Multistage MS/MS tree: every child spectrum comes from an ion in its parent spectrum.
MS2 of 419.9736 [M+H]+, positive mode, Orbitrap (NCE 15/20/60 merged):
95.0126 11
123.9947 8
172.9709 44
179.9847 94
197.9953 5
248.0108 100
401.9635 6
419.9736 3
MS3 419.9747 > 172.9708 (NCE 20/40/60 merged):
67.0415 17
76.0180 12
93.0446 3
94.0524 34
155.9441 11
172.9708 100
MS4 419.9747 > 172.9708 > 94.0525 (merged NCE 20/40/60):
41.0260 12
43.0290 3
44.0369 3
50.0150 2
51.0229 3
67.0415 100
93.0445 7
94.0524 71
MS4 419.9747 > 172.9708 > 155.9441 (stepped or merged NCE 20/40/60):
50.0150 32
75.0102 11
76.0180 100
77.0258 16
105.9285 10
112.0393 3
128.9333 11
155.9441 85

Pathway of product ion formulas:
C17H12BrClN3O3+ -(C12H6ClNO3)-> C5H6BrN2+ -(Br)-> C5H6N2+
C17H12BrClN3O3+ -(C12H6ClNO3)-> C5H6BrN2+ -(H3N)-> C5H3BrN+
1. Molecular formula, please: C17H11BrClN3O3
2. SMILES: O=C(Nc1ccc(Cl)cc1C(=O)Nc1ccc(Br)cn1)c1ccco1
